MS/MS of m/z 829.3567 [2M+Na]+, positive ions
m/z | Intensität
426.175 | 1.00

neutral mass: 403.1842
formula: C20H26FN5OS
precursor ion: C40H52F2N10NaO2S2+
name: 2-(4-{5-[(4-fluorophenyl)methyl]-1,3,4-thiadiazol-2-yl}piperazin-1-yl)-1-(pyrrolidin-1-yl)propan-1-one
smiles: CC(C(=O)N1CCCC1)N1CCN(c2nnc(Cc3ccc(F)cc3)s2)CC1
instrument: Bruker timsTOF Pro 2
collision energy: 40 eV
ccs: 274.3
